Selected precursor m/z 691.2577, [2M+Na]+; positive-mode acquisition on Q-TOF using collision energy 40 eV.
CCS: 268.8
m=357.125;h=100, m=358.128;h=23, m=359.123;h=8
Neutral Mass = 334.1351
Formula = C17H22N2O3S
